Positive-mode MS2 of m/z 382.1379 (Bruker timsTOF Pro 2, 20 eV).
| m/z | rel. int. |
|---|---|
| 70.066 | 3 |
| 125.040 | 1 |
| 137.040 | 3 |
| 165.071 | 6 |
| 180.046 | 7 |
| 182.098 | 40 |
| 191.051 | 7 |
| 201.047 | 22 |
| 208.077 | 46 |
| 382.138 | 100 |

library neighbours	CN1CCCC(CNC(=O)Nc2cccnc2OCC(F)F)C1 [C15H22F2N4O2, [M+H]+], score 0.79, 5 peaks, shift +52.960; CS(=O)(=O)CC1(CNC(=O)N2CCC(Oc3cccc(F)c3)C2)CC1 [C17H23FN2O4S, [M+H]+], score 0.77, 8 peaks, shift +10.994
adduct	[M+H]+
formula	C18H18F3N3O3
fragments	208.077 C11H11FNO2+; 201.047 C8H7F2N2O2+; 191.051 C11H8FO2+; 182.098 C10H13FNO+; 180.046 C9H7FNO2+
groups	urea; benzene ring; pyridine; pyrrolidine; aryl fluoride
smiles	O=C(Nc1cccnc1OCC(F)F)N1CCC(Oc2cccc(F)c2)C1
